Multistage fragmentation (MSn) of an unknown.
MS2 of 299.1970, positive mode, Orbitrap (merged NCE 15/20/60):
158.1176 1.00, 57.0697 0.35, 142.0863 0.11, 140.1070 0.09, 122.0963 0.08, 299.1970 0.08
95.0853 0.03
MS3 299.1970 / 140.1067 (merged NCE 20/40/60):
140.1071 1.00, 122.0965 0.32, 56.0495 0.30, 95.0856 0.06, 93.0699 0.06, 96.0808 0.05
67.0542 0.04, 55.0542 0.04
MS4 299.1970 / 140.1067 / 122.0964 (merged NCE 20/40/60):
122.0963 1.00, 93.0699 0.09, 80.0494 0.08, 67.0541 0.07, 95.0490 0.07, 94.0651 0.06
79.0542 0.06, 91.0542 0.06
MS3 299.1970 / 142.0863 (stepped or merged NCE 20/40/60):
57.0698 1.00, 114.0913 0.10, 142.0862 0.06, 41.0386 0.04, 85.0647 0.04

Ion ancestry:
C15H27N2O4+, minus C7H13NO3 gives C8H14NO+, minus H2O gives C8H12N+
C15H27N2O4+, minus C8H15NO2 gives C7H12NO2+
ADDUCT	[M+H]+
FORMULA	C15H26N2O4
SMILES	CC(C)(C)C(=O)NCC(=O)N1CCC(CCC(=O)O)CC1
